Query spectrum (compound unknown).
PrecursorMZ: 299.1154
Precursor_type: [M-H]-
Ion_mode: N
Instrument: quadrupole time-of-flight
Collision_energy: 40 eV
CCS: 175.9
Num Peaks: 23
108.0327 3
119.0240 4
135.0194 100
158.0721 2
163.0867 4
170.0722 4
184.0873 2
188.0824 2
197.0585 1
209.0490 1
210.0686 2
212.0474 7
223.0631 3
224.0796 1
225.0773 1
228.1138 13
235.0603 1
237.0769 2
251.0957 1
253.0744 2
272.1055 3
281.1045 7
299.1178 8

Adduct [M-H]- -> M = 299.1154 + 1.0073 = 300.1227 Da
How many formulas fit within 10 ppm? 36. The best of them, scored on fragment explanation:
C8H22ClN6O2P -1.2 ppm, 99%
C15H16N4O3 +1.5 ppm, 99%
C9H17N8O2P +4.9 ppm, 99%
Equal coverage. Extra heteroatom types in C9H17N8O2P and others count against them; C15H16N4O3 stands (+1.5 ppm, RDBE 10).
Proposed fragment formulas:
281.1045 C15H13N4O2-, loss of water (H2O)
212.0474 C11H6N3O2-, loss of morpholine (C4H9NO)
170.0722 C10H8N3-, loss of C5H7NO3
163.0867 C9H11N2O-, loss of C6H4N2O2
135.0194 C6H3N2O2-, loss of C9H12N2O
119.0240 C6H3N2O-, loss of C9H12N2O2
Our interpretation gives N-(3-hydroxypyridin-2-yl)-6-(morpholin-4-yl)pyridine-3-carboxamide (C15H16N4O3): O=C(Nc1ncccc1O)c1ccc(N2CCOCC2)nc1
